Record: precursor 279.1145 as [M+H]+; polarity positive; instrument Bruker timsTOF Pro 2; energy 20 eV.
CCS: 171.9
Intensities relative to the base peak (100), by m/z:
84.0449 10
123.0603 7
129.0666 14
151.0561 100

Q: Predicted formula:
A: C14H15FN2O3
Q: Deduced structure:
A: O=C1CCC(C(=O)NC2CCOc3c(F)cccc32)N1
